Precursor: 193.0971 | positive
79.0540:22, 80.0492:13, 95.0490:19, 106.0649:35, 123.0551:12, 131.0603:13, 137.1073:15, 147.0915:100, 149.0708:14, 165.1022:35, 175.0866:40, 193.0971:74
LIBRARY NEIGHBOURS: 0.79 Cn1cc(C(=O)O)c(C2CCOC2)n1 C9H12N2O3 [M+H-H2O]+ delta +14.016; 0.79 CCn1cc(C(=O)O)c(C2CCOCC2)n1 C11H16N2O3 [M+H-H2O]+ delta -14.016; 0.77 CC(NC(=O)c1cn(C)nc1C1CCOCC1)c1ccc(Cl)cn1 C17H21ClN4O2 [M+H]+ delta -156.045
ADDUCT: [M+H-H2O]+
CANDIDATE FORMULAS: C10H14N2O3 (-0.3 ppm), C8H16F2N2S (+0.8 ppm), C5H15ClN6O (+3.8 ppm)
FORMULA: C10H14N2O3
FRAGMENTS: 175.0866 C10H11N2O+; 165.1022 C9H13N2O+; 147.0915 C9H11N2+; 137.1073 C8H13N2+; 106.0649 C7H8N+
SMILES: c1(C(=O)O)cn(C)nc1C1CCOCC1
NAME: 1-methyl-3-(oxan-4-yl)-1H-pyrazole-4-carboxylic acid
INSTRUMENT: Orbitrap ID-X
COLLISION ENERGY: stepped or merged NCE 20/30/60
